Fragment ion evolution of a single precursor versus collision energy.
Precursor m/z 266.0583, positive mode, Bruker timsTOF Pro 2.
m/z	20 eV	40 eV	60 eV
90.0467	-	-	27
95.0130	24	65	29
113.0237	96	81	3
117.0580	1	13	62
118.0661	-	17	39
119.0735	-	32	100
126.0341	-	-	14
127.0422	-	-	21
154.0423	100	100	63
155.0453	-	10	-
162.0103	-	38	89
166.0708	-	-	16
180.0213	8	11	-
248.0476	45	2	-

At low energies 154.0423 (C8H9ClN+) dominates the spectrum; 119.0735 (C8H9N+) does so at high energies.
Question: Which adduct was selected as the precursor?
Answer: [M+H]+
Question: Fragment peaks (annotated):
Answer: 248.0476 C13H11ClNO2+; 180.0213 C9H7ClNO+; 162.0103 C9H5ClN+; 154.0423 C8H9ClN+; 127.0422 C9H5N+; 126.0341 C9H4N+; 119.0735 C8H9N+; 118.0661 C8H8N+
Question: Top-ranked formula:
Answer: C13H12ClNO3
Question: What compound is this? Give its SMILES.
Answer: O=C(O)C1(C(=O)N2CCc3ccc(Cl)cc32)CC1
Question: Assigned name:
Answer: 1-(6-chloro-2,3-dihydro-1H-indole-1-carbonyl)cyclopropane-1-carboxylic acid
